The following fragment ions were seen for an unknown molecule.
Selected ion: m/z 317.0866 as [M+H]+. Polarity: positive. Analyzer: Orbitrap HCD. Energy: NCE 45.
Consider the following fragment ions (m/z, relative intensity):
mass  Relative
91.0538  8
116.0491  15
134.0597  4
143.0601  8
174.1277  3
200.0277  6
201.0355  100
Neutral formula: C18H12N4S. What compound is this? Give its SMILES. N#Cc1ccccc1CSc1nnc2ccc3ccccc3n12.
